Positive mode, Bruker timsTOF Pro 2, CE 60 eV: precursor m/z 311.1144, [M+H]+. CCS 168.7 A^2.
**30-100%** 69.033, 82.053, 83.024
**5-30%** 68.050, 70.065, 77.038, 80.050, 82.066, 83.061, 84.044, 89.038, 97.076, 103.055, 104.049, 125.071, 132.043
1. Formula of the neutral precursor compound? C16H14N4O3
2. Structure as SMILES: Cc1noc(CCCc2nc(-c3cc4ccccc4o3)no2)n1
